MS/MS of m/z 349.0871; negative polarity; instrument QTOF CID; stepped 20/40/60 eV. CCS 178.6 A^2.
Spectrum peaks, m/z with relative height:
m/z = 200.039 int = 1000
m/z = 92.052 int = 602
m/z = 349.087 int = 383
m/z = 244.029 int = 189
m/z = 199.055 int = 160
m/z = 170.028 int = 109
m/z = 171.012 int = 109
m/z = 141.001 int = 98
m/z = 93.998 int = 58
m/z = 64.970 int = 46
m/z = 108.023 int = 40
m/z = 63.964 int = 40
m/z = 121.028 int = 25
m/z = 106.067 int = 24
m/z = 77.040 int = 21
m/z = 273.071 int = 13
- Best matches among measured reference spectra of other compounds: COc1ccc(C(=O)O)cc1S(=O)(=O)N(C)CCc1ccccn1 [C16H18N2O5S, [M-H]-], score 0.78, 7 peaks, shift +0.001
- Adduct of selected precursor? [M-H]-
- Which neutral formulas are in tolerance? C12H14F4N6S (+2.0 ppm), C16H18N2O5S (+2.1 ppm), C18H20Cl2N2O (-2.5 ppm), C9H18F4N6S2 (-7.6 ppm); 113 CHNOPSFCl formulas within 10 ppm
- What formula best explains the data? C16H18N2O5S
- Groups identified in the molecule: carboxylic acid; methoxy; sulfonamide; benzene ring; pyridine
- Resolved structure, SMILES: COc1ccc(C(=O)O)cc1S(=O)(=O)N(C)CCc1cccnc1
